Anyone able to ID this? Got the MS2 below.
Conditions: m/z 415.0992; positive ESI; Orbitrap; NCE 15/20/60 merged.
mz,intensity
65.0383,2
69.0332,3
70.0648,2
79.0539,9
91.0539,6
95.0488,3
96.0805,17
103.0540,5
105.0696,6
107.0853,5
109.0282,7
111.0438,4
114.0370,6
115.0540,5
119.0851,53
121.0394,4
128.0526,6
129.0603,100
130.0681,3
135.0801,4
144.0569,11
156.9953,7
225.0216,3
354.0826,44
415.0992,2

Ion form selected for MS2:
[M+H]+
Formula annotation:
C17H22N2O6S2
Compound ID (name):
Apratastat
SMILES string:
CC1(C)SCCN(S(=O)(=O)c2ccc(OCC#CCO)cc2)C1C(=O)NO
